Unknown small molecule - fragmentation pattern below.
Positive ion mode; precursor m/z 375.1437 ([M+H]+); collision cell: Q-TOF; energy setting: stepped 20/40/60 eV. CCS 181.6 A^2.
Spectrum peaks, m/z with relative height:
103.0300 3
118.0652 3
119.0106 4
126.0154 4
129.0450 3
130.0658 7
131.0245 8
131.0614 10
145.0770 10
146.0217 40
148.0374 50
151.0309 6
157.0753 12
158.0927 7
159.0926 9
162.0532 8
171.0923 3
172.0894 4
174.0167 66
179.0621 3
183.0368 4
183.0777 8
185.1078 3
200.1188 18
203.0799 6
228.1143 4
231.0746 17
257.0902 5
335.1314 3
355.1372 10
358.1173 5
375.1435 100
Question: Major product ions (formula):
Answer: 174.0167 C7H3F3NO+; 148.0374 C6H5F3N+; 146.0217 C6H3F3N+
Question: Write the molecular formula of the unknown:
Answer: C19H17F3N4O
Question: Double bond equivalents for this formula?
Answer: 12
Question: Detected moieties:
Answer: amide, aniline nitrogen, nitrile, benzene ring, pyridine, trifluoromethyl
Question: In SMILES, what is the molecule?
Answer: N#Cc1ccccc1N1CCCN(C(=O)c2ccncc2C(F)(F)F)CC1
